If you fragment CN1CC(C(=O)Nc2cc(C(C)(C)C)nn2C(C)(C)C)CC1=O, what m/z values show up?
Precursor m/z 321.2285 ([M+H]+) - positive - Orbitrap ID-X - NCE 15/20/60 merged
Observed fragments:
strong (>30%): 176.1183 [C10H14N3+] 222.1237 [C11H16N3O2+] 265.1658 [C13H21N4O2+]
medium (5-30%): 57.0698 [C4H9+] 138.0661 140.1182 [C7H14N3+] 166.0611 194.1288 [C10H16N3O+]
